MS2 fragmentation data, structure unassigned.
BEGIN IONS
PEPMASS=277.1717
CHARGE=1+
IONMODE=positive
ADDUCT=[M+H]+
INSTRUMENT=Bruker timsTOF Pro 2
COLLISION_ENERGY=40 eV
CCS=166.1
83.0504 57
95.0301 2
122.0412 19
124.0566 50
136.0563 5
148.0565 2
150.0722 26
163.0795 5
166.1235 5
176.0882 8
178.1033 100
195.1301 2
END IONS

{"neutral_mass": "276.1638", "precursor_ion": "C16H22FN2O+", "fragments": "178.1033 C11H13FN+; 124.0566 C7H7FN+; 83.0504 C5H7O+", "formula": "C16H21FN2O", "rdbe": "7", "groups": "amide; aniline nitrogen; benzene ring; piperidine; aryl fluoride", "smiles": "CC1CC1C(=O)NC1CCN(c2ccc(F)cc2)CC1", "name": "N-[1-(4-fluorophenyl)piperidin-4-yl]-2-methylcyclopropane-1-carboxamide"}
